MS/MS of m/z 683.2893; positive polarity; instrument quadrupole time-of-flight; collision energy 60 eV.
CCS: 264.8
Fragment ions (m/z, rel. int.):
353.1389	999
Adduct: [2M+Na]+
Formula: C17H19FN4O2
Precursor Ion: C34H38F2N8NaO4+
Fragments: 353.1389 C17H19FN4NaO2+
